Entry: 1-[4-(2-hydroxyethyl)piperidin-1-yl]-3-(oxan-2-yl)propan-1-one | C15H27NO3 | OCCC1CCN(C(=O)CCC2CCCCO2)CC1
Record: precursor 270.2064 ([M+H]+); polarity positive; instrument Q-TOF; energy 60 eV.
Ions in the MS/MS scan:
- HIGH: 77.039 [C6H5+] 79.054 [C6H7+] 81.070 [C6H9+] 91.055 [C7H7+] 93.070 [C7H9+] 95.086 [C7H11+] 96.081 [C6H10N+] 97.066 [C6H9O+] 112.112 [C7H14N+] 130.123 [C7H16NO+]
- MID: 82.065 [C5H8N+] 112.076 [C6H10NO+]
CCS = 168.4
